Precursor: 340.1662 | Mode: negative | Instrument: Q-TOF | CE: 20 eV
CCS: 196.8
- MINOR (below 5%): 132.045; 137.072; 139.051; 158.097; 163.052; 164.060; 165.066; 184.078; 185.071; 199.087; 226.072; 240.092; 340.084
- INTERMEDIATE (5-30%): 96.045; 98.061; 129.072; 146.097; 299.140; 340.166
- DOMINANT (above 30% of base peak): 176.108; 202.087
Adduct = [M-H]-
Formula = C19H23N3O3
Groups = urea, benzene ring
Smiles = Cc1noc(C2CC2)c1NC(=O)NC(c1ccccc1)C1CCCO1
